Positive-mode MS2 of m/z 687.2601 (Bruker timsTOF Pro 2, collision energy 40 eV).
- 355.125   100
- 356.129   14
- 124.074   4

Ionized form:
[2M+Na]+
What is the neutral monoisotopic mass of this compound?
332.1348
Q: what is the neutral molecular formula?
C15H19F3N2O3
Proposed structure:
COc1ccc(C(NC(=O)N2CCCC2CO)C(F)(F)F)cc1
